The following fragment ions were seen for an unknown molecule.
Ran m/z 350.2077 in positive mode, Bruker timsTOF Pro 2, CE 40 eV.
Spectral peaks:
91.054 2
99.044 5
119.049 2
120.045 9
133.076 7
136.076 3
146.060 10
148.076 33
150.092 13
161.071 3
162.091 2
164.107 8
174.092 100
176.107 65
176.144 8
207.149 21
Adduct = [M+H]+
Neutral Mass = 349.2002
Precursor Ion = C18H28N3O4+
Fragments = 207.149 C12H19N2O+; 176.107 C11H14NO+; 174.092 C11H12NO+; 164.107 C10H14NO+; 150.092 C9H12NO+; 148.076 C9H10NO+; 146.060 C9H8NO+; 120.045 C7H6NO+
Formula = C18H27N3O4
Rdbe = 7
Groups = aniline nitrogen, urea, benzene ring
Smiles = CCN1CC(CN(C)C(=O)NCC2COCCO2)Oc2ccccc21
